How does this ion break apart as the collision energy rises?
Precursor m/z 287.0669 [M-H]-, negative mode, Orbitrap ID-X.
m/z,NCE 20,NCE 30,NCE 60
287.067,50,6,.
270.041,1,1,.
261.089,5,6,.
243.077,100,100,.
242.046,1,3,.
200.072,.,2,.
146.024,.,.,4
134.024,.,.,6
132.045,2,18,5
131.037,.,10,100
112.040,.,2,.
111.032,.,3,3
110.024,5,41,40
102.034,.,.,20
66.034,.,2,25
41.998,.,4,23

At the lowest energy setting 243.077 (C13H11N2O3-) is the base peak; at the highest, 131.037 (C8H5NO-) is.
Based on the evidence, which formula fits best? C14H12N2O5
Structure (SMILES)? O=C1CCC(N2Cc3ccc(C(=O)O)cc3C2=O)C(=O)N1
